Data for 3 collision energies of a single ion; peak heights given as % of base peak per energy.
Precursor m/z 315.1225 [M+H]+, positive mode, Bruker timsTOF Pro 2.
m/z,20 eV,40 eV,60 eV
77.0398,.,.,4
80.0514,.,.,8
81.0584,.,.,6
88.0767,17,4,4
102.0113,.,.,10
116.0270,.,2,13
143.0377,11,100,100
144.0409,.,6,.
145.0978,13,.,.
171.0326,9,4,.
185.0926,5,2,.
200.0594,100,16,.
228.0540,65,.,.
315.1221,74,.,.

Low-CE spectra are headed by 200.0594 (C8H11ClN3O+); high-CE spectra are headed by 143.0377 (C6H8ClN2+).
1. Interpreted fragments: 228.0540 C9H11ClN3O2+, 200.0594 C8H11ClN3O+, 145.0978 C6H13N2O2+, 143.0377 C6H8ClN2+, 88.0767 C4H10NO+
2. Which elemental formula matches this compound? C13H19ClN4O3
3. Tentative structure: Cc1nn(CC(=O)NCC(=O)N2CCOCC2)c(C)c1Cl
